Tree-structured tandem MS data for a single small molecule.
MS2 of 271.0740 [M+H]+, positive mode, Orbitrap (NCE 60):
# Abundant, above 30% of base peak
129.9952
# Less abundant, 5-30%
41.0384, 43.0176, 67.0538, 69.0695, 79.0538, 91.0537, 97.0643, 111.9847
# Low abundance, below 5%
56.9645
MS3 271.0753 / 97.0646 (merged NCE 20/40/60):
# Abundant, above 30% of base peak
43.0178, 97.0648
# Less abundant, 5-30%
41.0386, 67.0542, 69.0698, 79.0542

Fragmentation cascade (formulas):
C11H15N2O4S+, minus C5H6N2O3S gives C6H9O+
Which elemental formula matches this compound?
C11H14N2O4S
Any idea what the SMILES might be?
O=C(NCC1(C(=O)O)CCOCC1)c1cscn1
